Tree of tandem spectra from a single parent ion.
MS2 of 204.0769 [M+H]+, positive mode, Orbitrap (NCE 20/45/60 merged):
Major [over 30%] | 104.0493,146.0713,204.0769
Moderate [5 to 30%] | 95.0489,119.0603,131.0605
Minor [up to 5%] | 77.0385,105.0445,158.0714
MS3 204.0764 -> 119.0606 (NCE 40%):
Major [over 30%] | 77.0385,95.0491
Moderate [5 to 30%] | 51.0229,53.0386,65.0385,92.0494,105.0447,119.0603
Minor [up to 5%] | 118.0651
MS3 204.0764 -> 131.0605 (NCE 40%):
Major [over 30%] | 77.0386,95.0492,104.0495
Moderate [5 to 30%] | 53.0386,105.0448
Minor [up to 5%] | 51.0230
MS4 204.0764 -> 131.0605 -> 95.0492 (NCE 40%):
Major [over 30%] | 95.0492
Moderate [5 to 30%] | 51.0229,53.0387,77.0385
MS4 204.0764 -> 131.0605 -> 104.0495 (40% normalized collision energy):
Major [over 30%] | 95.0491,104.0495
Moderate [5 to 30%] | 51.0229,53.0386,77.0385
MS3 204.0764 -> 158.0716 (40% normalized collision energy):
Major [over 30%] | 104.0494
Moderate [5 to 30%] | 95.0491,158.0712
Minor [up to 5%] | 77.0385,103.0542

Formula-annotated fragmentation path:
C10H10N3O2+ -(CH2O2)-> C9H8N3+
What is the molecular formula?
C10H9N3O2
SMILES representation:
O=C(O)Cn1cnc(-c2ccccc2)n1
